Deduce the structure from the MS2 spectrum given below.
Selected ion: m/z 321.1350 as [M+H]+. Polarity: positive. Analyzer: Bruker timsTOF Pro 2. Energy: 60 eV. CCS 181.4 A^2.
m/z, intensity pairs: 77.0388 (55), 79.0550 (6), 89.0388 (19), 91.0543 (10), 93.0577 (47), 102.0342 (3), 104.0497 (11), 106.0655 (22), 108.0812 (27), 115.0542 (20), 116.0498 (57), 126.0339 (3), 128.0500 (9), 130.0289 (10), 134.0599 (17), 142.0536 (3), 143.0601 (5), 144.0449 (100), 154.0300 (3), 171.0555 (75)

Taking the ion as [M+H]+, the neutral mass is 321.1350 - 1.0073 = 320.1277 Da.
formula_candidates=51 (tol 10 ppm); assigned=C18H16N4O2; error=+1.2 ppm; rdbe=13
With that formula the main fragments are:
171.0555 C10H7N2O+, loss of C8H10N2O
144.0449 C9H6NO+, loss of C9H11N3O
134.0599 C8H8NO+, loss of C10H9N3O
116.0498 C8H6N+, loss of C10H11N3O2
108.0812 C7H10N+, loss of C11H7N3O2
106.0655 C7H8N+, loss of C11H9N3O2
93.0577 C6H7N+, loss of C12H10N3O2
89.0388 C7H5+, loss of C11H12N4O2
77.0388 C6H5+, loss of C12H12N4O2; phenyl
Parts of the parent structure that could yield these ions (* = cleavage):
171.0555 *C(=O)c1c[nH]nc1-c1ccccc1
134.0599 *c1ccc(C(N)=O)c(C)c1
108.0812 *Nc1ccc(*)c(C)c1
106.0655 *Nc1ccc(*)c(C)c1
The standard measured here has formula C18H16N4O2 and structure c1cccc(-c2n[nH]cc2C(=O)Nc2ccc(C(N)=O)c(C)c2)c1.
